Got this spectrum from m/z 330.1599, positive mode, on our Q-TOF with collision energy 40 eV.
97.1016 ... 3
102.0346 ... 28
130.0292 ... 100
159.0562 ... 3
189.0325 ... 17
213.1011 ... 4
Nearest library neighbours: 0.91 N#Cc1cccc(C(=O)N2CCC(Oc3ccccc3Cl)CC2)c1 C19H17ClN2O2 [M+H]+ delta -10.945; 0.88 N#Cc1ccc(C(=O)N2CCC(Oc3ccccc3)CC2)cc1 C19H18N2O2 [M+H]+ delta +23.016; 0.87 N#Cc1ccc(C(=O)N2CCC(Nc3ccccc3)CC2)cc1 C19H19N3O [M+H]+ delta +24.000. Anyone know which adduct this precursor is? [M+H]+. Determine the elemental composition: C21H19N3O. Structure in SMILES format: N#Cc1ccc(C(=O)N2CCC(c3cc4ccccc4[nH]3)CC2)cc1.
